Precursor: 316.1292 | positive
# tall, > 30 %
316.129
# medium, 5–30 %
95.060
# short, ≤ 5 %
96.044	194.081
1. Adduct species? [M+H]+
2. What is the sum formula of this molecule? C16H17N3O4
3. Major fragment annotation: 95.060 C5H7N2+
4. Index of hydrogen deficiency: 10
5. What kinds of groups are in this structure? amide, imide, pyridine
6. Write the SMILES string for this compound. C1(=O)C2C3CCC(O3)C2C(=O)N1C(C)C(=O)Nc1ccncc1
7. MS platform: Orbitrap ID-X
8. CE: 20% (normalized)
